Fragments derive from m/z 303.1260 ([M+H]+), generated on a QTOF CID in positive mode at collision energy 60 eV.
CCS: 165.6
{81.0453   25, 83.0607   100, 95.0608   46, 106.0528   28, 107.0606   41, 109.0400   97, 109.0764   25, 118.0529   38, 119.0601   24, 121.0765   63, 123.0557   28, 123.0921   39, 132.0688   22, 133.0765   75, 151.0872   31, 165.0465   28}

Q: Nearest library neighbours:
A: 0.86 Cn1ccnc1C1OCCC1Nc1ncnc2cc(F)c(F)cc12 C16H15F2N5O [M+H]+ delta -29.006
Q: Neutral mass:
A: 302.1179
Q: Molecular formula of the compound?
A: C15H15FN4O2
Q: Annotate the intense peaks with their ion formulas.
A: 133.0765 C8H9N2+, 123.0921 C7H11N2+, 121.0765 C7H9N2+, 118.0529 C7H6N2+, 109.0400 C5H5N2O+, 107.0606 C6H7N2+, 95.0608 C5H7N2+, 83.0607 C4H7N2+
Q: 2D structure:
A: Cn1ccnc1C1OCCC1Nc1nc2cc(F)ccc2o1
